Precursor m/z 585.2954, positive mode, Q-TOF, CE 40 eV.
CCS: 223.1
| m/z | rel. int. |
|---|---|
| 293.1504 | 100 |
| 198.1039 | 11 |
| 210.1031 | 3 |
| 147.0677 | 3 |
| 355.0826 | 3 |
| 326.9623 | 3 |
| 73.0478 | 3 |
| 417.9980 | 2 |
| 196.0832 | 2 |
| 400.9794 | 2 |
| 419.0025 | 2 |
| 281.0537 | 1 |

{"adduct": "[2M+H]+", "neutral_mass": "292.1436", "precursor_ion": "C32H33N12+", "fragments": "293.1504 C16H17N6+, 210.1031 C13H12N3+, 198.1039 C12H12N3+", "formula": "C16H16N6", "rdbe": "12", "groups": "benzene ring, pyrimidine", "smiles": "n1nc(C)n2c1CN(c1ccnc(-c3ccccc3)n1)CC2", "name": "4-{3-methyl-5H,6H,7H,8H-[1,2,4]triazolo[4,3-a]pyrazin-7-yl}-2-phenylpyrimidine"}
